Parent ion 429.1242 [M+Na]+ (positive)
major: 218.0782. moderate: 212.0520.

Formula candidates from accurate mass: C23H22N2O3S (-0.3 ppm), C17H21F3N2O6 (-0.5 ppm), C13H23ClF4N6S (+5.0 ppm); 89 CHNOPSFCl formulas within 5 ppm. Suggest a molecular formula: C23H22N2O3S. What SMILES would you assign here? O(CC(=O)N(C)C(c1cccs1)c1c[nH]c2ccccc12)c1ccccc1OC. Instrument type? Orbitrap ID-X. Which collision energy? NCE 30.
